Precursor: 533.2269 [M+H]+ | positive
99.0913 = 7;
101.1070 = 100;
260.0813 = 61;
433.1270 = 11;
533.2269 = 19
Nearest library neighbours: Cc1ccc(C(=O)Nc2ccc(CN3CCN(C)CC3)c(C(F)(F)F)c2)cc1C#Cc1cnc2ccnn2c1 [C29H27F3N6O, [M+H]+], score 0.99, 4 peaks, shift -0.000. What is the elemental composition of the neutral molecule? C29H27F3N6O. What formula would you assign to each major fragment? 433.1270 C24H16F3N4O+; 260.0813 C16H10N3O+; 101.1070 C5H13N2+; 99.0913 C5H11N2+. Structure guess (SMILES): Cc1ccc(C(=O)Nc2ccc(CN3CCN(C)CC3)c(C(F)(F)F)c2)cc1C#Cc1cnc2[nH]ncc2c1. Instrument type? Orbitrap ID-X. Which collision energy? NCE 20.
